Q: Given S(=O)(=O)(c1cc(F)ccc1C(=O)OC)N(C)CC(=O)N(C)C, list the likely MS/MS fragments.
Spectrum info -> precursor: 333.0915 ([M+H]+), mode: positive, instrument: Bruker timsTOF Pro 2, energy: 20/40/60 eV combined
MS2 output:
95.030:23 97.045:5 110.017:22 123.025:9 138.012:9 139.019:4 153.035:49 186.987:15 216.997:100 230.029:87 301.066:80 333.092:4
CCS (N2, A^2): 166.5
